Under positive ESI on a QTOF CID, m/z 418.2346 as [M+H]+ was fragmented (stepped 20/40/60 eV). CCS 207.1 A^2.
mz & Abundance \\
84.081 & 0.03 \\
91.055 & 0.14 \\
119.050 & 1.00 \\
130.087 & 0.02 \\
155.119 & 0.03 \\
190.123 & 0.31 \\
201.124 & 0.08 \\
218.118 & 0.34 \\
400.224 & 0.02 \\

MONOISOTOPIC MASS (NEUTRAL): 417.2264
Formulas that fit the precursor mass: C22H31N3O5 (+2.3 ppm), C17H29F2N7O3 (-6.4 ppm), C15H36FN5O3S2 (+7.1 ppm); 79 CHNOPSFCl formulas within 10 ppm
Formula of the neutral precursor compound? C22H31N3O5
What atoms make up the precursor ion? C22H32N3O5+
Fragment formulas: 218.118 C13H16NO2+; 201.124 C9H17N2O3+; 190.123 C12H16NO+; 119.050 C8H7O+; 91.055 C7H7+
Q: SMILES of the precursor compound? Cc1ccc(C(=O)NC(C(=O)NC2CCN(C(C(=O)O)C(C)C)C2=O)C(C)C)cc1
